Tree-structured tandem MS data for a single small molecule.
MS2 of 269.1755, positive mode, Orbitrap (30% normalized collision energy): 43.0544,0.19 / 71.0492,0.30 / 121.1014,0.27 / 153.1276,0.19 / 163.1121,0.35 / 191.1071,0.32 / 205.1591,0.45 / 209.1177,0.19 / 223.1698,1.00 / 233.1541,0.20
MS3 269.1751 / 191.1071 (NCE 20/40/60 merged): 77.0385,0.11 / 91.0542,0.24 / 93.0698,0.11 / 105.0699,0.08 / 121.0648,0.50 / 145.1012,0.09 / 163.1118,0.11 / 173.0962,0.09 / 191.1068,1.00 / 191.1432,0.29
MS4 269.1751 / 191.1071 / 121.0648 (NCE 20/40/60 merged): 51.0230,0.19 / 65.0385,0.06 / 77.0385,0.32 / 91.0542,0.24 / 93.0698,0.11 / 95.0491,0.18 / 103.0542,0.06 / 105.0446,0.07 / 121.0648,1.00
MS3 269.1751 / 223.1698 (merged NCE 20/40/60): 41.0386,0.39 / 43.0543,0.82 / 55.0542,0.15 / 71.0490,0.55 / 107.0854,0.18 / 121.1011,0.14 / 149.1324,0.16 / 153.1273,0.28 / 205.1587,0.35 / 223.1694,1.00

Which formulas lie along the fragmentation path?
C15H25O4+, minus C3H10O2 gives C12H15O2+, minus C4H6O gives C8H9O+
C15H25O4+, minus CH2O2 gives C14H23O2+
Question: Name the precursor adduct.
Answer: [M+H]+
Question: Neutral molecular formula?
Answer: C15H24O4
Question: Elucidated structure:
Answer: CC(C)C(=O)C1(C(C)CC(=O)O)CCC(C)C(=O)C1
Question: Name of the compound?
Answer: Acoric acid
Question: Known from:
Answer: Solanum lycopersicum
